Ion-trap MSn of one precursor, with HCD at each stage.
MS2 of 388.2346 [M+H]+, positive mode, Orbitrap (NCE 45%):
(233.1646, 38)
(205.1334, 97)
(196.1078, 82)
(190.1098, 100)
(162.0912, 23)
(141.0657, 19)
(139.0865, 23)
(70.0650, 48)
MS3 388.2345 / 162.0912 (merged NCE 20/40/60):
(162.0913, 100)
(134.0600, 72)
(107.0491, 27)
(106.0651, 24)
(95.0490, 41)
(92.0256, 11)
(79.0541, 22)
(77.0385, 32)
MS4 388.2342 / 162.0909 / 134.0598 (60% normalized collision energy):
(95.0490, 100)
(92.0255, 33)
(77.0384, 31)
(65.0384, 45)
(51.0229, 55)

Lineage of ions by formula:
C20H30N5O3+, minus C10H18N4O2 gives C10H12NO+, minus C2H4 gives C8H8NO+
{"formula": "C20H29N5O3", "class": "Organoheterocyclic compounds > Diazinanes > Piperazines", "smiles": "COc1ccccc1N1CCN(CCCNc2cc(=O)n(C)c(=O)n2C)CC1", "name": "urapidil"}
